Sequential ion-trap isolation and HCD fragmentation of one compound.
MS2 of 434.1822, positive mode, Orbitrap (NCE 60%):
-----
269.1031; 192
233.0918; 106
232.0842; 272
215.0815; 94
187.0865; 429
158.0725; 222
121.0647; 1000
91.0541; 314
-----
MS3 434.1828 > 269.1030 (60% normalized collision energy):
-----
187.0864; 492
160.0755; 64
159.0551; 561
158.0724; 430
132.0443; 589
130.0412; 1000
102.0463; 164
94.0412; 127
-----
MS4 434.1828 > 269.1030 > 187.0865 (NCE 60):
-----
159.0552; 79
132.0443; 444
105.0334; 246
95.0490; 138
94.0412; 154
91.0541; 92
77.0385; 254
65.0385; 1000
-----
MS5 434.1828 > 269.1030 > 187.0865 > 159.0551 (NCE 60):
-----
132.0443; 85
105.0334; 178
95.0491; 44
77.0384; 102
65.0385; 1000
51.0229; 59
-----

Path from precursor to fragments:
C23H24N5O4+ -(C9H11NO2)-> C14H13N4O2+
- Identify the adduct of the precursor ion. [M+H]+
- What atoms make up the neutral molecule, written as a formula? C23H23N5O4
- Translate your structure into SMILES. CCOc1ccc(-c2cc3c(=O)n(CC(=O)NCc4cccc(OC)c4)ncn3n2)cc1
